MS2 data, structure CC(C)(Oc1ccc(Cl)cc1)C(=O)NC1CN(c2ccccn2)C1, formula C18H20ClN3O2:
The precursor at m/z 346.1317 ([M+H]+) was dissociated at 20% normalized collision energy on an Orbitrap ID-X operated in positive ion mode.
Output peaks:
ions <- data.frame(mz = c(132.0681, 133.0759, 138.9941, 190.1337, 218.1289, 219.1366, 346.1313),
  intensity = c(34, 21, 26, 12, 39, 81, 100),
  label = c("C8H8N2+", "C8H9N2+", NA, "C11H16N3+", "C12H16N3O+", NA, "C18H21ClN3O2+"))
